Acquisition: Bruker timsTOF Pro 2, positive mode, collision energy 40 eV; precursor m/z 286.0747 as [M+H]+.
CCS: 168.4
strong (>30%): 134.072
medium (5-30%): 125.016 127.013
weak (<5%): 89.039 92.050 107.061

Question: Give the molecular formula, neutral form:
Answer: C15H12ClN3O
Question: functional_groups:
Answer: amide; benzene ring; imidazole; aryl chloride
Question: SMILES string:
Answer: O=C(Cc1ccc(Cl)cc1)Nc1nc2ccccc2[nH]1
